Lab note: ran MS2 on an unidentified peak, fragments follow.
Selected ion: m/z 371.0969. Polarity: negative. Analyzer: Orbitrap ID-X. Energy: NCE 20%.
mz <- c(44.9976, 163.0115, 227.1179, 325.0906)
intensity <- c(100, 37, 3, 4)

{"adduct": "[M+HCOO]-", "neutral_mass": "326.0991", "precursor_ion": "C15H14F3N4O4-", "fragments": "325.0906 C14H12F3N4O2-", "neutral_losses": "CH2O2 (formic acid from the adduct) to 325.0906", "formula": "C14H13F3N4O2", "rdbe": "9", "groups": "amide, pyridine, trifluoromethyl", "smiles": "O=C(Cc1cccnc1)NCCn1nc(C(F)(F)F)ccc1=O"}
